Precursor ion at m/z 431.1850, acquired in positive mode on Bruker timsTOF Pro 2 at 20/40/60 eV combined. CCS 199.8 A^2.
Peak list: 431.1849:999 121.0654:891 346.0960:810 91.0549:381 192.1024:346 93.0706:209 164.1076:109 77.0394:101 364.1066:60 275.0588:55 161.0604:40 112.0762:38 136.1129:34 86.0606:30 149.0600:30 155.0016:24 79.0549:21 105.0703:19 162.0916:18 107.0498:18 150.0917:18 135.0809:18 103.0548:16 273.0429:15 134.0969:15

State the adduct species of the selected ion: [M+H]+. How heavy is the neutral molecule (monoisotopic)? 430.1772. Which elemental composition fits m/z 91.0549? C7H7+. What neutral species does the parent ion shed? C5H11N (piperidine) to 346.0960. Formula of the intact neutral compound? C22H27ClN4O3. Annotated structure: CN(C)C(=O)COc1cccc(CNc2ncc(C(=O)N3CCCCC3)cc2Cl)c1.
